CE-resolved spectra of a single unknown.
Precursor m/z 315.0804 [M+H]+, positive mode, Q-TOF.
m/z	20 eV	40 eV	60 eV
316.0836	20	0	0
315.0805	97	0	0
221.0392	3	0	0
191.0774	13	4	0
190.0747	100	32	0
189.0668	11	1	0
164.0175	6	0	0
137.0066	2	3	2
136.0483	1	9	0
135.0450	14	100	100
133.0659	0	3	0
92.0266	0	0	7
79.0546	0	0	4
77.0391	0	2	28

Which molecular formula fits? C16H14N2O3S. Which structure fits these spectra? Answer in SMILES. c1(O)ccccc1SCc1nnc(-c2ccccc2OC)o1.
